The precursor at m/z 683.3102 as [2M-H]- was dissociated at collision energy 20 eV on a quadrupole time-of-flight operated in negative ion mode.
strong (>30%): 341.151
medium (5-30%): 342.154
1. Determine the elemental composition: C19H22N2O4
2. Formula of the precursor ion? C38H43N4O8-
3. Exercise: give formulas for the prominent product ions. 341.151 C19H21N2O4-
